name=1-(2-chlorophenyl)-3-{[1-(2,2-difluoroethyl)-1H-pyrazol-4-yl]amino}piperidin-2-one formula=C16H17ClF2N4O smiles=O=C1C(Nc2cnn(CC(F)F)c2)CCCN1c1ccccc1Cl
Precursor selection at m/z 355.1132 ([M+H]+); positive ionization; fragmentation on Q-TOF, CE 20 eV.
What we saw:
ProductMz:
200.0998 180.0578 355.1138 337.1035 327.1182
Height:
100 41 29 7 5
